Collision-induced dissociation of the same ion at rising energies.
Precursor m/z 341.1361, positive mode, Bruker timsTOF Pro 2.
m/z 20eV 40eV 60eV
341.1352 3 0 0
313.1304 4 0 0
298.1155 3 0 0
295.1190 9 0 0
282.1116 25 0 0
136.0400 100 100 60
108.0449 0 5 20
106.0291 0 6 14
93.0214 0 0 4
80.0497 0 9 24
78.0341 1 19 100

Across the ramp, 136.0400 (C7H6NO2+) is the base peak at the low end and 78.0341 (C5H4N+) at the high end.
1. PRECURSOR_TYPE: [M+H]+
2. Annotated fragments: 136.0400 C7H6NO2+, 108.0449 C6H6NO+, 106.0291 C6H4NO+, 80.0497 C5H6N+, 78.0341 C5H4N+
3. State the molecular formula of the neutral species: C16H16N6O3
4. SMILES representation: COc1ccc(NC(=O)c2cccnc2OC)cc1-n1nnnc1C
